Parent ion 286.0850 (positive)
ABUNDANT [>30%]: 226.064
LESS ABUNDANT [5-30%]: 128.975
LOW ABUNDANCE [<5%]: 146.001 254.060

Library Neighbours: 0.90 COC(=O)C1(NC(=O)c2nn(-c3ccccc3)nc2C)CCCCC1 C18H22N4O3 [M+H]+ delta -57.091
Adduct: [M+H]+
Candidate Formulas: C10H17ClFNO5 (-0.7 ppm), C13H16ClNO4 (+3.3 ppm), C12H11N7S (-6.8 ppm), C9H20NO5PS (-7.9 ppm), C10H20ClNO4S (-8.5 ppm); 37 CHNOPSFCl formulas within 10 ppm
Formula: C13H16ClNO4
Fragments: 226.064 C11H13ClNO2+; 146.001 C5H5ClNO2+; 128.975 C5H2ClO2+
Smiles: C1CCC(NC(=O)c2ccc(Cl)o2)(C(=O)OC)CC1
Name: methyl 1-(5-chlorofuran-2-amido)cyclohexane-1-carboxylate
Instrument: Bruker timsTOF Pro 2
Collision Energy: 20 eV
